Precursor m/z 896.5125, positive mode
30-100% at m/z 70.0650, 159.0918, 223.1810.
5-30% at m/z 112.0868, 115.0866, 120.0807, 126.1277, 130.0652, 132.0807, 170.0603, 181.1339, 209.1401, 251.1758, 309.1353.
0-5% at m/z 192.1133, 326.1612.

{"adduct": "[M+H]+", "formula": "C47H65N11O7", "name": "PMX-53", "smiles": "c1(CC2NC(=O)C(CC3CCCCC3)NC(=O)C3CCCN3C(=O)C(NC(=O)C(Cc3ccccc3)NC(C)=O)CCCNC(=O)C(CCCN=C(N)N)NC2=O)c[nH]c2ccccc12", "instrument": "Orbitrap ID-X", "collision_energy": "stepped or merged NCE 20/45/60"}
